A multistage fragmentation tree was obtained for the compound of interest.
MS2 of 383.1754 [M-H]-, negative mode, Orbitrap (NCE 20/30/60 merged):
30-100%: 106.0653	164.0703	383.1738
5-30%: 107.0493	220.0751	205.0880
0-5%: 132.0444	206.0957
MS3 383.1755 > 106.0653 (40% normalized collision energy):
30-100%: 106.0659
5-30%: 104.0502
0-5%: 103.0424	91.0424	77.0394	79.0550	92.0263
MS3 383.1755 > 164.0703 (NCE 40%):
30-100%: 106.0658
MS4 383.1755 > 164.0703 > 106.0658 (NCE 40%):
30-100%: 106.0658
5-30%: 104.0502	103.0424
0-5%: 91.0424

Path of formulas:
C25H23N2O2- -(C18H15NO2)-> C7H8N-
Q: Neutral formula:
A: C25H24N2O2
Q: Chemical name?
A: N-[2-(1H-indol-3-yl)-2-phenylethyl]-2-(4-methylphenoxy)acetamide
Q: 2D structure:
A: Cc1ccc(OCC(=O)NCC(c2ccccc2)c2c[nH]c3ccccc23)cc1
